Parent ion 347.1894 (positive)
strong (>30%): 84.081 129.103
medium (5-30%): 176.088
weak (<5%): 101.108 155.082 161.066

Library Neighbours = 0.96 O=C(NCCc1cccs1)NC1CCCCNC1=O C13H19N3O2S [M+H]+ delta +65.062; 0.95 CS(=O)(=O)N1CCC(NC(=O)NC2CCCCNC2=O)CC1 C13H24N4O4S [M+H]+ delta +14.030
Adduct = [M+H]+
Neutral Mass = 346.1805
Candidate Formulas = C19H32Cl2O (-2.6 ppm), C19H27N2O2P (+3.2 ppm), C18H23FN4O2 (+4.7 ppm), C15H24F6N2 (-6.5 ppm); 42 CHNOPSFCl formulas within 10 ppm
Formula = C18H23FN4O2
Fragments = 176.088 C11H11FN+; 129.103 C6H13N2O+; 84.081 C5H10N+
Smiles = Cn1cc(CCNC(=O)NC2CCCCNC2=O)c2ccc(F)cc21
Instrument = Bruker timsTOF Pro 2
Collision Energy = stepped 20/40/60 eV
Ccs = 171.4
